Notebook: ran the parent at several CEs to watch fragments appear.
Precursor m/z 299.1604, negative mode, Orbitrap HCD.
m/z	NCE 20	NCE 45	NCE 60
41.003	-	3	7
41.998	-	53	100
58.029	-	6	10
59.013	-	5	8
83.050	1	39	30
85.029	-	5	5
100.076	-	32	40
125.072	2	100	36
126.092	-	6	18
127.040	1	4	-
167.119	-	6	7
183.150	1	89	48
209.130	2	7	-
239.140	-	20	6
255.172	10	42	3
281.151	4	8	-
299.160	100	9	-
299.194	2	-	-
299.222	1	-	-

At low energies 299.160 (C14H23N2O5-) dominates the spectrum; 41.998 (CNO-) does so at high energies.
What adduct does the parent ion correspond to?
[M-H]-
Note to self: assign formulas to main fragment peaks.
255.172 C13H23N2O3-; 239.140 C12H19N2O3-; 183.150 C10H19N2O-; 126.092 C7H12NO-; 125.072 C6H9N2O-; 100.076 C5H10NO-; 83.050 C5H7O-; 41.998 CNO-
What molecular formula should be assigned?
C14H24N2O5
Suggested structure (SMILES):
C(C(=O)O)C(C)CC(=O)NC1CCN(C(=O)OCC)CC1
